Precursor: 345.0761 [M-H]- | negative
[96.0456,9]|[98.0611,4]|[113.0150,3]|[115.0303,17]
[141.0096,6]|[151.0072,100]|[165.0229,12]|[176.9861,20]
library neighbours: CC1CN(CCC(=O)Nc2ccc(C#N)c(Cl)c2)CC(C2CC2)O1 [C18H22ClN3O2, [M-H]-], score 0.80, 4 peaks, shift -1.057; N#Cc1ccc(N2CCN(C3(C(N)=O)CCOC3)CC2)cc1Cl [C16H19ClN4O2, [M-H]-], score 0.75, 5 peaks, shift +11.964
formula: C16H15ClN4O3
fragments: 176.9861 C8H2ClN2O-; 151.0072 C7H4ClN2-; 115.0303 C7H3N2-
groups: amide, nitrile, benzene ring, aryl chloride
smiles: Cc1noc(C)c1CN(C)C(=O)C(=O)Nc1ccc(C#N)c(Cl)c1
instrument: Bruker timsTOF Pro 2
collision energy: 40 eV
ccs: 183.4
